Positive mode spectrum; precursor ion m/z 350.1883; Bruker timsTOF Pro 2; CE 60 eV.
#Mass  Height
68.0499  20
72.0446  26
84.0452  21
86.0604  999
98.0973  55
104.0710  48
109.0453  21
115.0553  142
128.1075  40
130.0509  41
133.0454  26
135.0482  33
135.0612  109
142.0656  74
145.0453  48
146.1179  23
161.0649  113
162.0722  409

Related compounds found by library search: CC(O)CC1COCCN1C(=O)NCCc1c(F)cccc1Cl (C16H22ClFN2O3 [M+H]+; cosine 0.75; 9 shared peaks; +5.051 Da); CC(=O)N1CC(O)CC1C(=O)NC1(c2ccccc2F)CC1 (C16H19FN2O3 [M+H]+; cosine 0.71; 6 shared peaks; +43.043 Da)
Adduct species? [M+H]+
Elemental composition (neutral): C18H24FN3O3
Fragment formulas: 162.0722 C10H9FN+, 161.0649 C10H8FN+, 142.0656 C10H8N+, 98.0973 C6H12N+, 86.0604 C4H8NO+
Structure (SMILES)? CC(O)CC1COCCN1C(=O)NCCc1c[nH]c2cc(F)ccc12
